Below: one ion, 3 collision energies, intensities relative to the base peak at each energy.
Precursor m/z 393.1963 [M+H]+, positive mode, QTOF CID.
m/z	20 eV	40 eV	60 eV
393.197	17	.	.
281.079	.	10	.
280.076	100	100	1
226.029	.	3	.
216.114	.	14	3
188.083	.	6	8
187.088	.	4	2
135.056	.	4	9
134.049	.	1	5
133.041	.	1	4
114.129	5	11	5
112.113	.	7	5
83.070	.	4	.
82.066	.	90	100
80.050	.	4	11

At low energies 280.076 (C12H14N3O3S+) dominates the spectrum; 82.066 (C5H8N+) does so at high energies.
{"fragments": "280.076 C12H14N3O3S+, 216.114 C12H14N3O+, 114.129 C7H16N+, 82.066 C5H8N+, 80.050 C5H6N+", "formula": "C19H28N4O3S", "smiles": "CC1CC(C)CN(S(=O)(=O)N2CCC(n3c(=O)[nH]c4ccccc43)CC2)C1"}
